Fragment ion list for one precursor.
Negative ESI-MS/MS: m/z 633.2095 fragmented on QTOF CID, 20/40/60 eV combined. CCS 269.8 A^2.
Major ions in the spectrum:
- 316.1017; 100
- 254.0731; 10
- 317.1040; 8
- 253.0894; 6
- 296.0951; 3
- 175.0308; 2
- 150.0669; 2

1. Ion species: [2M-H]-
2. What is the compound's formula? C15H13F2N5O
3. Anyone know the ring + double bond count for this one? 11
4. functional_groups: phenol; aniline nitrogen; nitrile; benzene ring; pyrrolidine; pyrimidine; aryl fluoride
5. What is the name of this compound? 4-[3-(2-amino-6-hydroxypyrimidin-4-yl)pyrrolidin-1-yl]-3,5-difluorobenzonitrile
6. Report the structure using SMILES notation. N#Cc1cc(F)c(N2CCC(c3cc(O)nc(N)n3)C2)c(F)c1
